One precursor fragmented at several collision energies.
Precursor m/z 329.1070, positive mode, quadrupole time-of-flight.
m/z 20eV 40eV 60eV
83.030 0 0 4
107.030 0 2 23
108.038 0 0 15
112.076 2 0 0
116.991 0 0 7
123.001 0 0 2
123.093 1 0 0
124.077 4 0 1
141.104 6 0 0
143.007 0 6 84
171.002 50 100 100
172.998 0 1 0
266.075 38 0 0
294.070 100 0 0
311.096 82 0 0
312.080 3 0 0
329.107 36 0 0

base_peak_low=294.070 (C15H14ClFNO2+); base_peak_high=171.002 (C8H5ClFO+)
- Which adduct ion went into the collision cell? [M+H]+
- Give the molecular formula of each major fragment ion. 311.096 C15H17ClFN2O2+; 294.070 C15H14ClFNO2+; 266.075 C14H14ClFNO+; 171.002 C8H5ClFO+; 143.007 C7H5ClF+; 108.038 C7H5F+; 107.030 C7H4F+
- What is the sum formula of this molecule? C15H18ClFN2O3
- What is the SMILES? Cc1ccc(C(=O)N2CCCC(O)(CC(N)=O)C2)c(F)c1Cl
